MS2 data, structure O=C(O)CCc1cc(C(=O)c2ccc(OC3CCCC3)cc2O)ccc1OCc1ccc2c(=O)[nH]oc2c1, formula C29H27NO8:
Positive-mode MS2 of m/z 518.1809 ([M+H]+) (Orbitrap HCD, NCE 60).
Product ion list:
175.039 = 21; 148.039 = 100; 147.044 = 24; 137.023 = 18; 95.049 = 14; 92.049 = 2; 77.038 = 6; 65.038 = 4; 51.023 = 4
